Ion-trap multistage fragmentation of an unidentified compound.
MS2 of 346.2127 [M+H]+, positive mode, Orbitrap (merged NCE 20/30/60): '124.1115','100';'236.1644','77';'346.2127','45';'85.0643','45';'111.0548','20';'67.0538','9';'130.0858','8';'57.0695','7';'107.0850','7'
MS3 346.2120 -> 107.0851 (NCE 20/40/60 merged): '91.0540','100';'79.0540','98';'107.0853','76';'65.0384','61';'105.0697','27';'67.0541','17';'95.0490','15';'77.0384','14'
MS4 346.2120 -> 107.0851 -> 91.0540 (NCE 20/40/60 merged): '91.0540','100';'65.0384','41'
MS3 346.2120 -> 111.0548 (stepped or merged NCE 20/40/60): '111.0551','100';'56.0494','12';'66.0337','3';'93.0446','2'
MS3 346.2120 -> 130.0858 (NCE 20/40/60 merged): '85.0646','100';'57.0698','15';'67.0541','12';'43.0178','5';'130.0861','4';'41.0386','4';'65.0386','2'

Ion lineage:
C19H28N3O3+ -(C11H17N3O3)-> C8H11+ -(CH4)-> C7H7+
C19H28N3O3+ -(C14H21NO2)-> C5H7N2O+
C19H28N3O3+ -(C13H16N2O)-> C6H12NO2+
FORMULA: C19H27N3O3
SMILES: C1CCC2CN(C(=O)C3CCCCO3)CC12COc1ncc(C)cn1
